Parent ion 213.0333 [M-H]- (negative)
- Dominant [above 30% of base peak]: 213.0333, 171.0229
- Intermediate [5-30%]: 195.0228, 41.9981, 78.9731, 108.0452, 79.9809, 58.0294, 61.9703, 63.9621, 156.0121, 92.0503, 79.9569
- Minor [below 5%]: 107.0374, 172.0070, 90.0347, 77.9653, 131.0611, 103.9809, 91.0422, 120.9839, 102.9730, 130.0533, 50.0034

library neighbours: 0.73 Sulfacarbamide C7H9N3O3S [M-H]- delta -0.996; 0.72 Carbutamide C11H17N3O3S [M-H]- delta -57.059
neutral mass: 214.0412
formula: C8H10N2O3S
precursor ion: C8H9N2O3S-
fragments: 195.0228 C8H7N2O2S-, 171.0229 C6H7N2O2S-, 79.9809 H2NO2S-, 78.9731 HNO2S-, 63.9621 O2S-, 61.9703 NOS-, 58.0294 C2H4NO-, 41.9981 CNO-
diagnostic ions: 41.9981 = cyanate
smiles: CC(=O)NS(=O)(=O)c1ccc(N)cc1
name: sulfacetamide
instrument: Orbitrap ID-X, MSn scans merged into one pseudo-MS2
collision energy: stepped or merged NCE 20/40/45/60
